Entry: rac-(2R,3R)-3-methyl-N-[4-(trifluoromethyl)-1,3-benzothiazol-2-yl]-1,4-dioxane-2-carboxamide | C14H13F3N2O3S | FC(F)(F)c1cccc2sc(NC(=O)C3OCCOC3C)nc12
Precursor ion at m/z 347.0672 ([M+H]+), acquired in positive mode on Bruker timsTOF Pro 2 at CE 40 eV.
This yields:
101.0601 52 C5H9O2+
199.0140 100
212.0219 4
219.0202 25
224.9933 12 C9H3F2N2OS+
244.9995 3 C9H4F3N2OS+
255.0400 21 C11H9F2N2OS+
257.0357 3
